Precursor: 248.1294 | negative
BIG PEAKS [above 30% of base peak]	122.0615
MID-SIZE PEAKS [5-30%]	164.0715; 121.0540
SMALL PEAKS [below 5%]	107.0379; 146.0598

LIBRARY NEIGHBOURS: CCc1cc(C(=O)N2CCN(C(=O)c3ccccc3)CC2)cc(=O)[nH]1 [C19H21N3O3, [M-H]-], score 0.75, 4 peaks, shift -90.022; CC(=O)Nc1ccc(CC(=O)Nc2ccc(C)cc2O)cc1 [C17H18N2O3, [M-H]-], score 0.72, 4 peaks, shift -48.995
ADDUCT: [M-H]-
NEUTRAL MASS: 249.1365
FORMULA: C14H19NO3
FRAGMENTS: 164.0715 C9H10NO2-, 122.0615 C7H8NO-, 121.0540 C7H7NO-, 107.0379 C6H5NO-
SMILES: Cc1cccc(NC(=O)CC2(O)CCCC2)c1O
INSTRUMENT: Bruker timsTOF Pro 2
COLLISION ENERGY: 20/40/60 eV combined
CCS: 160.2
